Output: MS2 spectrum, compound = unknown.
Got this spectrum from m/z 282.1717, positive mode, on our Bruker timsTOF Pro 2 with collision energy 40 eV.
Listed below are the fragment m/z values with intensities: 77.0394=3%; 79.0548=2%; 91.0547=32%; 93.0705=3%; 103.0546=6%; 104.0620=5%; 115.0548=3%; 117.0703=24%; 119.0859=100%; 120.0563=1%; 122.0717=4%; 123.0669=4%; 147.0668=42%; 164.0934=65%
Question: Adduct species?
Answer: [M+H]+
Question: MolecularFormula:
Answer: C16H19N5
Question: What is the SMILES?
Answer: Cc1nc(NC(C)c2ccccc2C)c2cnn(C)c2n1
